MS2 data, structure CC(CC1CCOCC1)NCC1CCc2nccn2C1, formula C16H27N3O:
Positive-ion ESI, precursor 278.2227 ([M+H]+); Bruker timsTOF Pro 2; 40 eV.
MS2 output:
high, 30-100%: 278.224 [C16H28N3O+], 156.139 [C9H18NO+], 152.119 [C8H14N3+], 123.093 [C7H11N2+]
mid, 5-30%: 83.050 [C5H7O+], 135.092 [C8H11N2+], 109.102 [C8H13+], 121.077 [C7H9N2+]
CCS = 168.2
